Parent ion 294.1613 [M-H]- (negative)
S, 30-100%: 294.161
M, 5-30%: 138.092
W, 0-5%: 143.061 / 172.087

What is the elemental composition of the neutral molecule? C18H21N3O. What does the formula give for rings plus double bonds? 10. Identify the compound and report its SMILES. O=C(NCc1ccc(-c2cnc[nH]2)cc1)C1CC12CCCC2. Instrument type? Orbitrap ID-X. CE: 20% (normalized).
